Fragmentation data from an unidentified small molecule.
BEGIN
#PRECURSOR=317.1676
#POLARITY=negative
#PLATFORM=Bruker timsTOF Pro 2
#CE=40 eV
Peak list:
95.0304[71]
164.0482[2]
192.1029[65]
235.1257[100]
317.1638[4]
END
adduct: [M-H]-
neutral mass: 318.1744
precursor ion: C18H22FN2O2-
formula: C18H23FN2O2
smiles: CC1CC1C(=O)N1CCCCC1C(=O)NCc1ccc(F)cc1
